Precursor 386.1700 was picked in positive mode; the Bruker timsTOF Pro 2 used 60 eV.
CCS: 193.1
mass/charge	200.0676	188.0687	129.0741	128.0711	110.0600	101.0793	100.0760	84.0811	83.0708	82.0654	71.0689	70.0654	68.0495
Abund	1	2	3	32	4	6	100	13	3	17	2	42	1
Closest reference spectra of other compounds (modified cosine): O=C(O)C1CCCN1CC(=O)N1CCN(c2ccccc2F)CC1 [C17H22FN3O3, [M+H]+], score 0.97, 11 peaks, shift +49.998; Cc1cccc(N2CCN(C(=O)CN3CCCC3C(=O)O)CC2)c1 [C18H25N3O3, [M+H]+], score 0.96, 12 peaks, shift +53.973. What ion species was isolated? [M+H]+. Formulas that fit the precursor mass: C18H22F3N3O3 (+3.6 ppm), C16H19N9O3 (+4.3 ppm), C16H21F6N3O (+10.0 ppm); 88 CHNOPSFCl formulas within 10 ppm. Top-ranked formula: C18H22F3N3O3. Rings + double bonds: 8. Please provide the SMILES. O=C(O)C1CCCN1CC(=O)N1CCN(c2cccc(C(F)(F)F)c2)CC1.
